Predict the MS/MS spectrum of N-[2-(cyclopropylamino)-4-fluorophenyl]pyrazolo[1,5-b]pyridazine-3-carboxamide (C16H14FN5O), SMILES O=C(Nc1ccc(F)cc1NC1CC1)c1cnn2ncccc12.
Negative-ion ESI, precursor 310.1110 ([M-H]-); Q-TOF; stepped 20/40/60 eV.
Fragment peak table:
90.0355	39	C6H4N-
118.0411	999	C6H4N3-
135.0367	165	C7H4FN2-
148.0446	54	C8H5FN2-
150.0234	100
151.0312	57	C7H4FN2O-
163.0680	210	C9H8FN2-
191.0624	114	C10H8FN2O-
292.1002	68	C16H11FN5-
310.1110	296	C16H13FN5O-
CCS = 173.8
